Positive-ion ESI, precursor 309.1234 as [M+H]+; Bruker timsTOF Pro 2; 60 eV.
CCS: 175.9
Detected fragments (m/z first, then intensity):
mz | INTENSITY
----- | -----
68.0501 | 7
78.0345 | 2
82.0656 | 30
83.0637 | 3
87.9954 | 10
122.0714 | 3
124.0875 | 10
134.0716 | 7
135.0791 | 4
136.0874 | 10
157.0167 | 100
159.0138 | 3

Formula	C13H17ClN6O
Rdbe	8
Groups	amide, pyrazole, aryl chloride
Name	4-chloro-N-[(5-cyclopropyl-4-methyl-4H-1,2,4-triazol-3-yl)methyl]-1,5-dimethyl-1H-pyrazole-3-carboxamide
Smiles	Cc1c(Cl)c(C(=O)NCc2nnc(C3CC3)n2C)nn1C
